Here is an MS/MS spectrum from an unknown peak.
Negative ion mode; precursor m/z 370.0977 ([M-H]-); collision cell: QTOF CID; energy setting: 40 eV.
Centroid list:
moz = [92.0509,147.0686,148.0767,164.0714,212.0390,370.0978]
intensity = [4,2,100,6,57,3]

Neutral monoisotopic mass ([M-H]-): 370.0977 + 1.0073 = 371.1050 Da
Formula: C17H17N5O3S, -0.6 ppm, RDBE 12 (one of 113 candidates at 10 ppm).
Explained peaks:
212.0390 C9H10NO3S-, loss of C8H6N4
148.0767 C9H10NO-, loss of C8H6N4O2S
92.0509 C6H6N-, loss of C11H10N4O3S
Suggested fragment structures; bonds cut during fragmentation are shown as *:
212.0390 *S(=O)(=O)c1ccc(NC(=O)CC)cc1
148.0767 *c1ccc(NC(=O)CC)cc1
92.0509 *Nc1ccc(*)cc1
Annotation: CCC(=O)Nc1ccc(S(=O)(=O)Nc2cc(-c3ccncc3)n[nH]2)cc1, C17H17N5O3S
